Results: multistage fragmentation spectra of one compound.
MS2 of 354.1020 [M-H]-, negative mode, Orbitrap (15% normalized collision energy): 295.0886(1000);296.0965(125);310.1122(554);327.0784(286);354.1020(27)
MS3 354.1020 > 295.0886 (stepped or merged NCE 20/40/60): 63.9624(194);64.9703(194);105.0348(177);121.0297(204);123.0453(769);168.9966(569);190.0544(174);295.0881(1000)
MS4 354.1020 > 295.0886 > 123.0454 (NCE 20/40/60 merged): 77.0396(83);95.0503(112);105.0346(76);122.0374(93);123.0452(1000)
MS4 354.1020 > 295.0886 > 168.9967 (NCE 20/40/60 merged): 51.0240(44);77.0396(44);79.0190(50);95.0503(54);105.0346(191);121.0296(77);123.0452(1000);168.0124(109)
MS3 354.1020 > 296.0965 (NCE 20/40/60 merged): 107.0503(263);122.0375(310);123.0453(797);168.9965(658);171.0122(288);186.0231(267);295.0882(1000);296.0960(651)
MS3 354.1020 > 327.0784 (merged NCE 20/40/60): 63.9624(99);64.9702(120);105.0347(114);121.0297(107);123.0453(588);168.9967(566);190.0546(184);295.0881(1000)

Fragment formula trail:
C16H20NO6S- -(C2H3O2)-> C14H17NO4S- -(C7H10NO2S)-> C7H7O2-
C16H20NO6S- -(C2H3O2)-> C14H17NO4S- -(C7H12NO)-> C7H5O3S-
C16H20NO6S- -(C2H2O2)-> C14H18NO4S-
C16H20NO6S- -(C2H3)-> C14H17NO6S-
- Which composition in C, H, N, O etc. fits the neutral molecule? C16H21NO6S
- Structure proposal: C1CN(S(=O)(=O)c2cc(CC(=O)O)ccc2OC)CCC12CCO2
